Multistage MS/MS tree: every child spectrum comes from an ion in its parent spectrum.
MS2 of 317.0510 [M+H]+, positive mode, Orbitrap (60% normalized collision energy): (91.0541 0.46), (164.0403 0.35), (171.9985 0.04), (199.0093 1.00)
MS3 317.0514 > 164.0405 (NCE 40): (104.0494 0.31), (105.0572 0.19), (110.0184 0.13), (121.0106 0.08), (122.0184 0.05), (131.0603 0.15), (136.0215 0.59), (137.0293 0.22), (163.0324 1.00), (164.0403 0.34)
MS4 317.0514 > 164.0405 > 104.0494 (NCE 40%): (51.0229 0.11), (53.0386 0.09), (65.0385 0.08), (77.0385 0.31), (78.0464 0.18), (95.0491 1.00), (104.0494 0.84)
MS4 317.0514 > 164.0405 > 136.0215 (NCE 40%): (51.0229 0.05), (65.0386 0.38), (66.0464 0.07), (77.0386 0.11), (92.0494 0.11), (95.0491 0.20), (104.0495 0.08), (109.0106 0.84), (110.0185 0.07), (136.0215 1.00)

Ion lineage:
C16H14ClN2OS+ -(C8H6ClO)-> C8H8N2S+ -(CH2NS)-> C7H6N+
C16H14ClN2OS+ -(C8H6ClO)-> C8H8N2S+ -(CH2N)-> C7H6NS+
Question: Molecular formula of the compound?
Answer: C16H13ClN2OS
Question: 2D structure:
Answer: Cc1cc2sc(NC(=O)Cc3ccccc3)nc2cc1Cl
